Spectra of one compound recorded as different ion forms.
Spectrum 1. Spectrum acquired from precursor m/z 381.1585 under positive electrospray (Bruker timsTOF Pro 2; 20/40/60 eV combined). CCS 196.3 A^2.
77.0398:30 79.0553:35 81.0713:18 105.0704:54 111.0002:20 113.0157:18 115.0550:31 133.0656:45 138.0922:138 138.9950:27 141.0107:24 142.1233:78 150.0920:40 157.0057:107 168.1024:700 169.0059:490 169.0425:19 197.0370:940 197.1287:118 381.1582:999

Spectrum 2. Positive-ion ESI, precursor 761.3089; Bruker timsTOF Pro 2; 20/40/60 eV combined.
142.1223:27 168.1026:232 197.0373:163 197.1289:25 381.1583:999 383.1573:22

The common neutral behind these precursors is 380.1512 from 381.1585 as [M+H]+, 380.1508 from 761.3089 as [2M+H]+.
{"formula": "C19H25ClN2O4", "fragments": "from the [2M+H]+ precursor, 381.1583 C19H26ClN2O4+; 197.0373 C10H10ClO2+; 168.1026 C9H14NO2+", "smiles": "O=C(NCc1cc(Cl)c2c(c1)OCCCO2)N1CCC2(CCOCC2)C1", "name": "N-[(9-chloro-3,4-dihydro-2H-1,5-benzodioxepin-7-yl)methyl]-8-oxa-2-azaspiro[4.5]decane-2-carboxamide"}
